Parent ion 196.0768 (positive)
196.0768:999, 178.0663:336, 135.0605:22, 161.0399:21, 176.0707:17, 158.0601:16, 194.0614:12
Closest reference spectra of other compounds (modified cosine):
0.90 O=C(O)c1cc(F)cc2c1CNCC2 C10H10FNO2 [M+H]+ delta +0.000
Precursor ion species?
[M+H]+
Possible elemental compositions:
C10H10FNO2 (-0.2 ppm), C5H11ClFN5 (+4.2 ppm)
Empirical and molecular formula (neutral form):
C10H10FNO2
Candidate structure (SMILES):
O=C(O)c1ccc(F)c2c1CNCC2
MS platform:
Orbitrap ID-X
Energy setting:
NCE 20%
